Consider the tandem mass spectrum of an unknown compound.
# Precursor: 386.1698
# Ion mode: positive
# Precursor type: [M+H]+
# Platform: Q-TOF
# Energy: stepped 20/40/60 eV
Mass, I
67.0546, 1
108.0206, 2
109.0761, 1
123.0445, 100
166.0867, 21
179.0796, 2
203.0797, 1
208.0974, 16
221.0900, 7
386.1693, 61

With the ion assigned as [M+H]+, the free molecule has mass 386.1698 - 1.0073 = 385.1625.
Accurate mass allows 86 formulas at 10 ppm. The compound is C18H22F3N3O3 (+3.1 ppm, 8 rings plus double bonds).
Major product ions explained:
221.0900 C9H12F3N2O+, loss of C9H11NO2
208.0974 C11H14NO3+, loss of C7H9F3N2
166.0867 C9H12NO2+, loss of C9H11F3N2O
123.0445 C7H7O2+, loss of C11H16F3N3O
The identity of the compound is CCc1ccc(C(=O)N2CCOCC2c2c(C)nn(CC(F)(F)F)c2C)o1, formula C18H22F3N3O3.
